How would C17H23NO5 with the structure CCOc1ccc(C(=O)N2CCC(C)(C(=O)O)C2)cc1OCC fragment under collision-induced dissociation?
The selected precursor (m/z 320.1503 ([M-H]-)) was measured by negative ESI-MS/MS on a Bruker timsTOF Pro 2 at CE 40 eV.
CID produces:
107.013 7
108.021 11
136.053 32
163.027 52
164.035 24
165.093 17
192.066 100
208.098 7
217.075 3
218.081 6
246.114 3
276.160 16
CCS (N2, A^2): 191.6
